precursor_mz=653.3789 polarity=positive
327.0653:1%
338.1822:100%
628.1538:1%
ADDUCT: [2M+Na]+
NEUTRAL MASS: 315.1947
FORMULA: C18H25N3O2
INSTRUMENT: Bruker timsTOF Pro 2
COLLISION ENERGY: 20 eV
CCS: 279.6
